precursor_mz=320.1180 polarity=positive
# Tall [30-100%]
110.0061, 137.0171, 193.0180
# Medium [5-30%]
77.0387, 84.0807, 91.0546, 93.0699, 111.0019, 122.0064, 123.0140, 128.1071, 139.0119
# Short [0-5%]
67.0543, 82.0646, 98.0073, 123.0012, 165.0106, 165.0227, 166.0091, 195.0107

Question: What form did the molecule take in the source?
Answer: [M+H]+
Question: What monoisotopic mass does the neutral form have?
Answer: 319.1103
Question: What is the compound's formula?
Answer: C14H17N5O2S
Question: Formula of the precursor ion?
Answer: C14H18N5O2S+
Question: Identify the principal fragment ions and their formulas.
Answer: 193.0180 C7H5N4OS+, 128.1071 C7H14NO+, 91.0546 C7H7+
Question: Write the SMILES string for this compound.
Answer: O=C(Nc1c[nH]nc1-c1nccs1)N1C2CCC1CC(O)C2
Question: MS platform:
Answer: Bruker timsTOF Pro 2
Question: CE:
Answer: 60 eV
Question: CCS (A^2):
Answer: 173.7
